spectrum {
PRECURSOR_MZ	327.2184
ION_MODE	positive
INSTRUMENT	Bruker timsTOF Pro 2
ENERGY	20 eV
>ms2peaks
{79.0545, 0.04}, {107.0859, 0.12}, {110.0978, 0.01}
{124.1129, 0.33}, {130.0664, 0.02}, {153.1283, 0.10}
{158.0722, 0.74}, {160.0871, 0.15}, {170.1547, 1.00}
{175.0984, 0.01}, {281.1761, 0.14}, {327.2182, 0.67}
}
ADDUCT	[M+H]+
NEUTRAL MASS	326.2107
FORMULA	C19H26N4O
SMILES	CCOC1CC(NCc2c[nH]nc2-c2cccnc2)C12CCCC2
